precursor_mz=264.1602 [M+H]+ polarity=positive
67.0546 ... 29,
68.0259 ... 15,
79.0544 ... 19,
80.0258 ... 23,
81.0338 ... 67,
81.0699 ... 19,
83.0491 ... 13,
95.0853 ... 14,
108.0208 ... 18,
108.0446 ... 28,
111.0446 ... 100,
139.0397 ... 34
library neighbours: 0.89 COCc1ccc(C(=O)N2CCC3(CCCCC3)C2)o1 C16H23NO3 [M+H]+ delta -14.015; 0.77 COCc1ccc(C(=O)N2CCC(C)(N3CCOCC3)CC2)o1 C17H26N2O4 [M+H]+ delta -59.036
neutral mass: 263.1521
candidate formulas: C8H21N7OS (+0.4 ppm), C15H21NO3 (+3.0 ppm), C10H22ClN5O (+6.2 ppm), C9H22N5O2P (+6.9 ppm); 9 CHNOPSFCl formulas within 10 ppm
formula: C15H21NO3
fragments: 139.0397 C7H7O3+, 111.0446 C6H7O2+, 81.0338 C5H5O+
name: 2-[5-(methoxymethyl)furan-2-carbonyl]-octahydro-1H-isoindole
smiles: COCc1ccc(C(=O)N2CC3CCCCC3C2)o1
instrument: Bruker timsTOF Pro 2
collision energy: 60 eV
ccs: 163.1
